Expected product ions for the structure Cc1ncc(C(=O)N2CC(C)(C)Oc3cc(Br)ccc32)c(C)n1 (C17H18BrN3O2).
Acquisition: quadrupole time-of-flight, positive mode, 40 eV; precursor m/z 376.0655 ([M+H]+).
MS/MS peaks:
135.056 <999> / 318.013 <962> / 335.040 <939> / 94.029 <668> / 279.984 <498> / 282.124 <383> / 137.072 <381> / 278.976 <349>
Ion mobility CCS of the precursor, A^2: 182.1
